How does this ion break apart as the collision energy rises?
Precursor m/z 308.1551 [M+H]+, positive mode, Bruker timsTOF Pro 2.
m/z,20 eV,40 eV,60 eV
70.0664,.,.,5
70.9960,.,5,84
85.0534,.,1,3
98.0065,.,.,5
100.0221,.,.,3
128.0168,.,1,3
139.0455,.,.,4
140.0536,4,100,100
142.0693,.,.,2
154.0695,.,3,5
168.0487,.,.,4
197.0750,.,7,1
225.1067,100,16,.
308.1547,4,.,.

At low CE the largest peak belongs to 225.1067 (C11H17N2OS+); by high CE, 140.0536 (C7H10NS+) is largest.
Fragments	225.1067 C11H17N2OS+; 140.0536 C7H10NS+
Formula	C14H21N5OS
Smiles	CC(C)c1nc(CN2CCOCC2c2ncnn2C)cs1
